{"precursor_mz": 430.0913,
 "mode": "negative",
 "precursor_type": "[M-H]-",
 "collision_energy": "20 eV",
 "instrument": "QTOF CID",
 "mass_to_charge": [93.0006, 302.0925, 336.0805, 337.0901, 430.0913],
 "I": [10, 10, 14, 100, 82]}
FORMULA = C20H21N3O4S2
SMILES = CCS(=O)(=O)N1CCc2cc(-c3csc(CC(=O)NCc4ccco4)n3)ccc21
